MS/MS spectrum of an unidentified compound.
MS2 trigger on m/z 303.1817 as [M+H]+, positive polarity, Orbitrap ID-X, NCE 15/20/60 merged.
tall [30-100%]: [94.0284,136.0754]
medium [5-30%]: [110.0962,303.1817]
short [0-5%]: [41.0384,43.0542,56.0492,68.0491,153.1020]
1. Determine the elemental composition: C16H22N4O2
2. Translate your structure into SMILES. Cc1nc(C2(NC(=O)c3cccn3C(C)C)CCCC2)no1
